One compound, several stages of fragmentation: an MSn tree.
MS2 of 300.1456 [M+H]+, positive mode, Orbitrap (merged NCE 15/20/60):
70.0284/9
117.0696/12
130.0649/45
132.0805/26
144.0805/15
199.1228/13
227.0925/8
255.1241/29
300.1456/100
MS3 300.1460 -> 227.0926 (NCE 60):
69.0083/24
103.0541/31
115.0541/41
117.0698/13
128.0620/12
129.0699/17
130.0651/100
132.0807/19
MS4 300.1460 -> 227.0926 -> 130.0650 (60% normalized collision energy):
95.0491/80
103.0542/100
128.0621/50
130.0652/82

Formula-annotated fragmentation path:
C15H18N5O2+ -(C3H7NO)-> C12H11N4O+ -(C3H3N3O)-> C9H8N+
formula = C15H17N5O2
smiles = CCn1nncc1C(=O)N1Cc2ccccc2CC1C(N)=O
